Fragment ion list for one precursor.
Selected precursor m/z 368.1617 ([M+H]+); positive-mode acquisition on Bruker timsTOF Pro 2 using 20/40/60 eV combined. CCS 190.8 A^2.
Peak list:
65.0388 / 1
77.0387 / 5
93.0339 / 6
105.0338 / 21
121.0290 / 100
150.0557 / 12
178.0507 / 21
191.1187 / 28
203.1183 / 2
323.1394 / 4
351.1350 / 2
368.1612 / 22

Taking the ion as [M+H]+, the neutral mass is 368.1617 - 1.0073 = 367.1544 Da.
74 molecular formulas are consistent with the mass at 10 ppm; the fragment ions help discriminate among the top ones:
C17H22FN3O5 +0.2 ppm, 100%
C18H26NO5P -1.2 ppm, 100%
C13H21N9O2S +1.4 ppm, 100%
C19H26ClNO4 -1.7 ppm, 100%
C20H21N3O4 +3.3 ppm, 100%
Parsimony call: C20H21N3O4 (+3.3 ppm, RDBE 12) beats C17H22FN3O5, which covers the fragments equally but needs more heteroatom kinds.
Given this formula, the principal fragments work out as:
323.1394 C19H19N2O3+, loss of formamide (or NH3 + CO) (CH3NO)
191.1187 C11H15N2O+, loss of C9H7NO3
178.0507 C9H8NO3+, loss of C11H14N2O
150.0557 C8H8NO2+, loss of C12H14N2O2
121.0290 C7H5O2+, loss of C13H17N3O2
105.0338 C7H5O+, loss of C13H17N3O3; benzoyl
93.0339 C6H5O+, loss of C14H17N3O3
77.0387 C6H5+, loss of C14H17N3O4; phenyl
Substructure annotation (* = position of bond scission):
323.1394 *COc1ccccc1C(=O)N1CCN(C(=O)c2ccccc2)CC1
191.1187 *N1CCN(C(=O)c2ccccc2)CC1
178.0507 *C(=O)c1ccccc1OCC(N)=O
150.0557 *c1ccccc1OCC(N)=O
Final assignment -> 2-[2-(4-benzoylpiperazine-1-carbonyl)phenoxy]acetamide, C20H21N3O4, NC(=O)COc1ccccc1C(=O)N1CCN(C(=O)c2ccccc2)CC1
